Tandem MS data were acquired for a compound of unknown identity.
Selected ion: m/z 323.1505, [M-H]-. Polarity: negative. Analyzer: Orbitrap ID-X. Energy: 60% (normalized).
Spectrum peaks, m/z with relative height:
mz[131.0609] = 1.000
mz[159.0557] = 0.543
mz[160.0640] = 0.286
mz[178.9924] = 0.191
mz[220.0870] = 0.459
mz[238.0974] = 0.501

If [M-H]- is correct, the neutral compound is 323.1505 + 1.0073 = 324.1578 Da.
Candidates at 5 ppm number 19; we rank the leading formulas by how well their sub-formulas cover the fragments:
C11H17FN10O +2.1 ppm, 84%
C18H20N4O2 -2.6 ppm, 84%
C13H21ClN8 0.0 ppm, 60%
C9H22FN8O2P -3.0 ppm, 42%
C11H20N10S -4.7 ppm, 34%
Rather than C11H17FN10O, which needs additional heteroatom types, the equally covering C18H20N4O2 is selected (-2.6 ppm, RDBE 11).
Given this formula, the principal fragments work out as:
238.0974 C14H12N3O-, loss of C4H7NO
220.0870 C14H10N3-, loss of C4H9NO2
160.0640 C9H8N2O-, loss of C9H11N2O
159.0557 C9H7N2O-, loss of C9H12N2O
131.0609 C8H7N2-, loss of C10H12N2O2
For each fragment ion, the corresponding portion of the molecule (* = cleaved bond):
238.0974 *Nc1ccc2c(c1)CCN2C(=O)c1cccnc1
131.0609 *Nc1ccc2c(c1)CCN2*
Match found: C18H20N4O2 / CC(N)CC(=O)Nc1ccc2c(c1)CCN2C(=O)c1cccnc1
